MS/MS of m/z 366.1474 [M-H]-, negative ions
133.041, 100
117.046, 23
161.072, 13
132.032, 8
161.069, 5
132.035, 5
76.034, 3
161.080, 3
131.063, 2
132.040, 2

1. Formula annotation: C20H21N3O4
2. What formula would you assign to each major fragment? 161.072 C9H9N2O-, 133.041 C7H5N2O-, 132.035 C7H4N2O-, 117.046 C7H5N2-, 76.034 C6H4-
3. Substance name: methyl 4-{[2-(3-ethyl-2-oxo-2,3-dihydro-1H-1,3-benzodiazol-1-yl)acetamido]methyl}benzoate
4. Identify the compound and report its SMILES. C(=O)(OC)c1ccc(CNC(=O)Cn2c(=O)n(CC)c3ccccc32)cc1
5. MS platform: Bruker timsTOF Pro 2
6. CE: 60 eV
7. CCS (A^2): 193.7
